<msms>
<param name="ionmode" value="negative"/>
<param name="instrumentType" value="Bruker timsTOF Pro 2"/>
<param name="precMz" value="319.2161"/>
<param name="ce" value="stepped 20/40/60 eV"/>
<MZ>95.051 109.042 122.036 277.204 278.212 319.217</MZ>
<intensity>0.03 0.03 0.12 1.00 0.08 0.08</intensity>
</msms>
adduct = [M-H]-
neutral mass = 320.2212
precursor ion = C17H27N4O2-
fragments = 278.212 C15H26N4O-, 277.204 C15H25N4O-, 122.036 C5H4N3O-
neutral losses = C2H2O (ketene) to 277.204
formula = C17H28N4O2
rdbe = 6
groups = amide; piperidine; pyrazole
smiles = CC(=O)N1CCCCC1C(=O)Nc1cnn(CCC(C)C)c1C
